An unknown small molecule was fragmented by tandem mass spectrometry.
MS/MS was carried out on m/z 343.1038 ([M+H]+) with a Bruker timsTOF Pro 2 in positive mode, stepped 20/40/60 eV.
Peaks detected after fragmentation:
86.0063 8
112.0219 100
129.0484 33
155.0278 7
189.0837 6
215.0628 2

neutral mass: 342.0962
precursor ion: C14H17F2N4O2S+
fragments: 189.0837 C8H11F2N2O+; 155.0278 C6H7N2OS+; 129.0484 C5H9N2S+; 112.0219 C5H6NS+; 86.0063 C3H4NS+
formula: C14H16F2N4O2S
rdbe: 8
groups: urea; pyridine; thiazole
smiles: CC(NC(=O)NCc1ccnc(OCC(F)F)c1)c1nccs1
name: 1-{[2-(2,2-difluoroethoxy)pyridin-4-yl]methyl}-3-[1-(1,3-thiazol-2-yl)ethyl]urea
